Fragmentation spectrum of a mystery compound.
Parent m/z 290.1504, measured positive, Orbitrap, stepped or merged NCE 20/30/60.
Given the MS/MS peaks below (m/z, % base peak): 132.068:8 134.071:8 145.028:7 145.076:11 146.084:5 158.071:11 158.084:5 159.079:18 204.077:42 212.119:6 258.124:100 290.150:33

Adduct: [M+H]+
Formula: C15H19N3O3
Smiles: COC1C2CC3CN(c4ncc(C)cc4[N+](=O)[O-])C1C3C2
